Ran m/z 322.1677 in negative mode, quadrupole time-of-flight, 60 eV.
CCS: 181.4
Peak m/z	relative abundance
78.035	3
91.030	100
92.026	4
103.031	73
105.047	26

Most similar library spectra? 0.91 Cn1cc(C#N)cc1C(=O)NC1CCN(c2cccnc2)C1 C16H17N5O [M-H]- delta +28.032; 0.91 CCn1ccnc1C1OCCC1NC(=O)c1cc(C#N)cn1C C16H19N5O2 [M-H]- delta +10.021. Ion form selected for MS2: [M-H]-. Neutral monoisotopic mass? 323.1746. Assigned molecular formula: C18H21N5O. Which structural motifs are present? amide; tertiary amine; nitrile; pyridine; pyrrolidine. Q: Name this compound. 4-cyano-1-methyl-N-{[(2R,3S)-1-methyl-2-(pyridin-3-yl)pyrrolidin-3-yl]methyl}-1H-pyrrole-2-carboxamide. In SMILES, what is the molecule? CN1CCC(CNC(=O)c2cc(C#N)cn2C)C1c1cccnc1.
